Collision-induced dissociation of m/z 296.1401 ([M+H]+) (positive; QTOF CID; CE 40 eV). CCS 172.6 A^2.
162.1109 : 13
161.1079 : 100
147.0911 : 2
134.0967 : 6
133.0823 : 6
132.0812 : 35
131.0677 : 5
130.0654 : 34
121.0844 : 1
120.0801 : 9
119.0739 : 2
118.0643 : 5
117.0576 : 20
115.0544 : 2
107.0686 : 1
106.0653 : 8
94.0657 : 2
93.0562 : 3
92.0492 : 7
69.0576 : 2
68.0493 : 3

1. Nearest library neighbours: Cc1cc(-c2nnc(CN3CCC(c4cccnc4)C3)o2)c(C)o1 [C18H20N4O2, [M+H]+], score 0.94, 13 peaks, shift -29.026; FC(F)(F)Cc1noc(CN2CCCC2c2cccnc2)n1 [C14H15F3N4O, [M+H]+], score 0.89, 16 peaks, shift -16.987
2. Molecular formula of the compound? C17H17N3O2
3. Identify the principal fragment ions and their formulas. 161.1079 C10H13N2+; 132.0812 C9H10N+; 130.0654 C9H8N+; 120.0801 C8H10N+; 117.0576 C8H7N+
4. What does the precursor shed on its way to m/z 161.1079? C7H5NO2
5. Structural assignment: c1cncc(C2CCN(Cc3cc(-c4ccco4)on3)C2)c1
